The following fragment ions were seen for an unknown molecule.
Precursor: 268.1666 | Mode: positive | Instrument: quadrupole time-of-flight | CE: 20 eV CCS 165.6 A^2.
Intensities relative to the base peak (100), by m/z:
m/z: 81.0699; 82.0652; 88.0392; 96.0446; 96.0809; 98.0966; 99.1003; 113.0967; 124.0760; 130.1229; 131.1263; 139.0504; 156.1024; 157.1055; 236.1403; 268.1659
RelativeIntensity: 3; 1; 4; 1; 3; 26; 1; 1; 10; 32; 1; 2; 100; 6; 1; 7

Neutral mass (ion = [M+H]+): 268.1666 - 1.0073 = 267.1593 Da.
With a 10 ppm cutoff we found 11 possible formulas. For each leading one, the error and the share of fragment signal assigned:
C13H21N3O3 +3.9 ppm, 96%
C7H22N7O2P +7.7 ppm, 36%
C8H19F2N7O -9.7 ppm, 34%
The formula C13H21N3O3 best accounts for the observed fragments, at +3.9 ppm and RDBE 5.
Reading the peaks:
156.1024 C8H14NO2+, loss of C5H8N2O
130.1229 C7H16NO+, loss of C6H6N2O2
124.0760 C7H10NO+, loss of C6H12N2O2
98.0966 C6H12N+, loss of C7H10N2O3
Fragment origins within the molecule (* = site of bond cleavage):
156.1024 *C(=O)N1CCC(COC)CC1
130.1229 *N1CCC(COC)CC1
124.0760 *CC1CCN(C(*)=O)CC1
98.0966 *CC1CCN(*)CC1
Spectrum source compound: C(=O)(NCc1cc(C)no1)N1CCC(COC)CC1, C13H21N3O3.
